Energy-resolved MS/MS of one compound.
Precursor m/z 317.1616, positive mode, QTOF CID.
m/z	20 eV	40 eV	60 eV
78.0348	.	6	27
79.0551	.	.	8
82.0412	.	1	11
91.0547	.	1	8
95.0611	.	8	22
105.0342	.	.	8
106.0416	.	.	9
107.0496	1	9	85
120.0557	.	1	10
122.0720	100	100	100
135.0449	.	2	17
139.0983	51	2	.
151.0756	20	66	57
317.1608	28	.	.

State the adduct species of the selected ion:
[M+H]+
What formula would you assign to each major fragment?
151.0756 C9H11O2+; 139.0983 C6H11N4+; 135.0449 C8H7O2+; 122.0720 C6H8N3+; 107.0496 C7H7O+; 82.0412 C3H4N3+; 78.0348 C5H4N+
Molecular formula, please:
C16H20N4O3
Which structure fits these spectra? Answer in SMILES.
COc1ccc(CC(=O)NC2(c3nnc[nH]3)CCC2)cc1OC
